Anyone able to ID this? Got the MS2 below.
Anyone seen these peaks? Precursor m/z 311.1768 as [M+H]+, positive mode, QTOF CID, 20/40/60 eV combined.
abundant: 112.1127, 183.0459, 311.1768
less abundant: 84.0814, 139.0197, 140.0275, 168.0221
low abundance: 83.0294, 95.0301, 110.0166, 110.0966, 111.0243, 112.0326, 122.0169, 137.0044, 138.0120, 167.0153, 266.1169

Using [M+H]+, the arithmetic 311.1768 - 1.0073 gives 310.1695 Da for M.
Accurate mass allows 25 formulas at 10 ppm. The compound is C16H23FN2O3 (+0.8 ppm, 6 rings plus double bonds).
Subformula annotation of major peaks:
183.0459 C9H8FO3+, loss of C7H16N2
140.0275 C7H5FO2+, loss of C9H19N2O
139.0197 C7H4FO2+, loss of C9H20N2O
138.0120 C7H3FO2+, loss of C9H21N2O
112.1127 C7H14N+, loss of C9H10FNO3
84.0814 C5H10N+, loss of C11H14FNO3; tetrahydropyridinium (piperidine type)
So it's O(C)c1ccc(F)c(C(=O)NC2CCN(CC)CC2)c1OC, which fits C16H23FN2O3.
